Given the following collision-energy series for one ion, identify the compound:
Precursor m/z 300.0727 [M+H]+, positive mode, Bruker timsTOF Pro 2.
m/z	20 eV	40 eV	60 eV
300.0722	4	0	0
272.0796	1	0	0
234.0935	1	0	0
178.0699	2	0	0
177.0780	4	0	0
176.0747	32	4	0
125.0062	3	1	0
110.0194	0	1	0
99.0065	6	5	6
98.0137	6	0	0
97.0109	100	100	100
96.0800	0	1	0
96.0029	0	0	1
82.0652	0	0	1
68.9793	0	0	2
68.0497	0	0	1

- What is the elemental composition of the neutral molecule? C13H17NO3S2
- Identify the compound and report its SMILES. O=C(Cc1cccs1)N(C1CC1)C1CCS(=O)(=O)C1
